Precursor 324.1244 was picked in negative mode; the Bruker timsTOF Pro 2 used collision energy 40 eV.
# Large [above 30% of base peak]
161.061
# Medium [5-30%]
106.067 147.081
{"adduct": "[M-H]-", "candidate_formulas": "C19H19NO4 (+0.8 ppm), C13H25Cl2N3O2 (-2.2 ppm), C14H20ClN5O2 (+3.5 ppm), C13H20N5O3P (+4.0 ppm), C14H25F2NOS2 (-8.9 ppm); 46 CHNOPSFCl formulas within 10 ppm", "formula": "C19H19NO4", "rdbe": "11", "smiles": "Cc1cc2c(cc1C)C(C(=O)Nc1cccc(CC(=O)O)c1)CO2"}
